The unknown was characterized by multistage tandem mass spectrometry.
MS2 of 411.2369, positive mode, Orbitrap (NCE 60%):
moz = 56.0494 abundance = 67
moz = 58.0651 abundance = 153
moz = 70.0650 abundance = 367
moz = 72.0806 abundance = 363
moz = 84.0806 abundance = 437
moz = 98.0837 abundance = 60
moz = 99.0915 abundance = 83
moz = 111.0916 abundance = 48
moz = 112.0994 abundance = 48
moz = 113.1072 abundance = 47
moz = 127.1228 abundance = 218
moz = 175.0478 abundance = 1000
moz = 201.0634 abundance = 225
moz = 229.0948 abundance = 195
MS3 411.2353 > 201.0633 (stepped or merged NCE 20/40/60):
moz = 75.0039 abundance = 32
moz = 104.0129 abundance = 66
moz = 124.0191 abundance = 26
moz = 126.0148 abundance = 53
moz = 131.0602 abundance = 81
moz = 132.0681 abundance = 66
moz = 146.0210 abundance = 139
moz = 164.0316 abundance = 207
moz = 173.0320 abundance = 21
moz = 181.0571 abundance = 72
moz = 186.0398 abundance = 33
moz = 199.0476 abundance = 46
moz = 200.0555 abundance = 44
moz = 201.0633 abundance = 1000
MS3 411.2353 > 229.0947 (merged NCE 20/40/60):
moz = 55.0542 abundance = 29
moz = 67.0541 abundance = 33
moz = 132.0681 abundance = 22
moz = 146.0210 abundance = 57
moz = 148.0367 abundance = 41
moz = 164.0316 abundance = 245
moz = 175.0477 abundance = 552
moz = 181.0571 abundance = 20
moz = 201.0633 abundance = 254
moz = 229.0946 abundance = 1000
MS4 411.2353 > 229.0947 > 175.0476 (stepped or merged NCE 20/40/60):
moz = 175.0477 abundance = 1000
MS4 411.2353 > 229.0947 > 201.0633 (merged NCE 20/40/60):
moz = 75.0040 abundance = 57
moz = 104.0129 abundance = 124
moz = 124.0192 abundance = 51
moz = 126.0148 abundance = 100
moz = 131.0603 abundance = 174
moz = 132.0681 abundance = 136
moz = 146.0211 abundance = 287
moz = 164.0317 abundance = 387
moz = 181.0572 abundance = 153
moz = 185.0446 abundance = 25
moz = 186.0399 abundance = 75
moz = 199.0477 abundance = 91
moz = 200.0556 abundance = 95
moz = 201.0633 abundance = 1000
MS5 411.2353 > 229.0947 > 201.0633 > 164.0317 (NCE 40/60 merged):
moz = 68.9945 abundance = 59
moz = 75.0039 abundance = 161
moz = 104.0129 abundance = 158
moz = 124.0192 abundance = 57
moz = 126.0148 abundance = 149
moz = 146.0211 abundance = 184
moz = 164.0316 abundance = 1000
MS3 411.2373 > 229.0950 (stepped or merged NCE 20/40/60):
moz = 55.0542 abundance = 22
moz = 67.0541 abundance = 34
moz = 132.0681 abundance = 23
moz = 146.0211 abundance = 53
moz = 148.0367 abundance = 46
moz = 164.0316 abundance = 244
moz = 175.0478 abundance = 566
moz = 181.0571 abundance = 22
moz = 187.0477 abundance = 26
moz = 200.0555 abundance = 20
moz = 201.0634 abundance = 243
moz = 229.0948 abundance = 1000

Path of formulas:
C21H30F3N4O+ -(C12H22N2O)-> C9H8F3N2+
C21H30F3N4O+ -(C10H18N2O)-> C11H12F3N2+ -(C4H6)-> C7H6F3N2+
C21H30F3N4O+ -(C10H18N2O)-> C11H12F3N2+ -(C2H4)-> C9H8F3N2+ -(FH4N)-> C9H4F2N+
Adduct	[M+H]+
Formula	C21H29F3N4O
Smiles	CCN1CCN(CC#CCOC2CCN(c3cc(C(F)(F)F)ccn3)CC2)CC1
Name	1-ethyl-4-[4-({1-[4-(trifluoromethyl)pyridin-2-yl]piperidin-4-yl}oxy)but-2-yn-1-yl]piperazine
